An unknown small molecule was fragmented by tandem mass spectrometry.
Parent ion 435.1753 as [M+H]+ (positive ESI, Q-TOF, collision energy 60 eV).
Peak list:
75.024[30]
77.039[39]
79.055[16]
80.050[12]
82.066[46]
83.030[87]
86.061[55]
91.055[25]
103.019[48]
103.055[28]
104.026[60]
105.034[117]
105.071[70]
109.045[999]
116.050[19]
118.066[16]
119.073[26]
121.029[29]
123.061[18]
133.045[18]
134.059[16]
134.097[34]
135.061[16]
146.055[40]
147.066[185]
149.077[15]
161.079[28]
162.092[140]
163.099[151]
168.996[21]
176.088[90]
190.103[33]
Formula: C22H27FN2O4S
Name: N-ethyl-3-({3-[(4-fluorophenyl)methyl]-3-(hydroxymethyl)pyrrolidin-1-yl}sulfonyl)-N-methylbenzamide
Smiles: N1(S(=O)(=O)c2cccc(C(=O)N(C)CC)c2)CCC(CO)(Cc2ccc(F)cc2)C1
